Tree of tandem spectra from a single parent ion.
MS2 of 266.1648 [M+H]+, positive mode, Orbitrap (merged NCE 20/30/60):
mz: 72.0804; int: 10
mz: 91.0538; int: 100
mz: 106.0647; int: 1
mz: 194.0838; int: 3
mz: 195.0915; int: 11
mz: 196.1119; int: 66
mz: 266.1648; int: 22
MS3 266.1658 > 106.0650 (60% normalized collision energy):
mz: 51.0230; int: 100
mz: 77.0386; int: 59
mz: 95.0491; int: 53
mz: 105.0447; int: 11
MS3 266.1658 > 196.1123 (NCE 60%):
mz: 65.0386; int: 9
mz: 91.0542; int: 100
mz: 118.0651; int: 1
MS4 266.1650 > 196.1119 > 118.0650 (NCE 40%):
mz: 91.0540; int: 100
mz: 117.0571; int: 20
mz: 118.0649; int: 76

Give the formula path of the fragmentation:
C17H20N3+ -(C10H12N2)-> C7H8N+
C17H20N3+ -(C3H6N2)-> C14H14N+ -(C6H6)-> C8H8N+
- Molecular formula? C17H19N3
- Write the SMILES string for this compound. c1ccc(CN(CC2=NCCN2)c2ccccc2)cc1
- Name: antazoline
